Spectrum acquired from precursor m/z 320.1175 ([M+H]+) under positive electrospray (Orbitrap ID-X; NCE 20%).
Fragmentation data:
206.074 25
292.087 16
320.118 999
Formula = C14H17N5O2S
Name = N-({3-[6-(THIOMORPHOLIN-4-YL)PYRIDIN-3-YL]-1,2,4-OXADIAZOL-5-YL}METHYL)ACETAMIDE
Smiles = c1cc(-c2noc(CNC(C)=O)n2)cnc1N1CCSCC1
